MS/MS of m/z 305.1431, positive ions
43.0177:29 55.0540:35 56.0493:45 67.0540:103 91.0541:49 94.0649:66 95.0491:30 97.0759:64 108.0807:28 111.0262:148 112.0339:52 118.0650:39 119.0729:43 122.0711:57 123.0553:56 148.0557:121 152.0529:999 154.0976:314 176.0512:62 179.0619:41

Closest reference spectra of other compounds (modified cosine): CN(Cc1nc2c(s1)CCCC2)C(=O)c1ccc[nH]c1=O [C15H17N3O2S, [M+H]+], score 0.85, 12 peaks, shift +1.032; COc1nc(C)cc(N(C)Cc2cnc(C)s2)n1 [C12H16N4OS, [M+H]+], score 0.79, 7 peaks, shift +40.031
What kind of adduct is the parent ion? [M+H]+
Possible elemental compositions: C15H20N4OS (+0.1 ppm), C16H26Cl2O (-0.8 ppm), C9H23Cl2FN6 (+4.3 ppm), C14H24O5S (+4.5 ppm); 15 CHNOPSFCl formulas within 5 ppm
What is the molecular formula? C15H20N4OS
Give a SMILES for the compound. COc1nc(C)cc(N(C)Cc2nc3c(s2)CCCC3)n1
Which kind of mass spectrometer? Orbitrap ID-X
CE: NCE 60%
